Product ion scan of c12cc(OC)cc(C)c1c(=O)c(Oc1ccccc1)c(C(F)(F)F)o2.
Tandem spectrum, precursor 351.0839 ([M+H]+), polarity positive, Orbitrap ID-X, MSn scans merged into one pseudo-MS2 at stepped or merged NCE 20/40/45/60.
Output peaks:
s [>30%]:
95.0489 [C6H7O+] / 351.0834 [C18H14F3O4+]
m [5-30%]:
51.0228 / 77.0383 [C6H5+] / 96.0369 / 167.0302 / 167.0502 / 217.0469 [C10H8F3O2+] / 227.0513 [C11H9F2O3+] / 239.0500 / 240.0578 / 268.0527 / 283.0763 [C17H12FO3+] / 311.0712 [C18H12FO4+]
w [<5%]:
109.0447 / 135.0800 / 189.0522 / 275.0523 [C12H10F3O4+] / 275.0877 [C16H13F2O2+]
